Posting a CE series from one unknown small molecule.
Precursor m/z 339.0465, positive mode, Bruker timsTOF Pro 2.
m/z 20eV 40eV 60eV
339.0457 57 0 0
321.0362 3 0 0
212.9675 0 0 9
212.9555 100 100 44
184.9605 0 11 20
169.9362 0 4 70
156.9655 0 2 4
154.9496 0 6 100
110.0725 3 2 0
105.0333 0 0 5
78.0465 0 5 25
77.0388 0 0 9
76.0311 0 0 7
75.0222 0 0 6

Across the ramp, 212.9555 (C8H6BrO2+) is the base peak at the low end and 154.9496 (C6H4Br+) at the high end.
Question: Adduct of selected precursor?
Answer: [M+H]+
Question: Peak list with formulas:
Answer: 212.9555 C8H6BrO2+; 184.9605 C7H6BrO+; 154.9496 C6H4Br+; 78.0465 C6H6+
Question: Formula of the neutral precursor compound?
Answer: C13H15BrN4O2
Question: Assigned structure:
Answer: CCn1cnnc1CNC(=O)c1ccc(OC)c(Br)c1
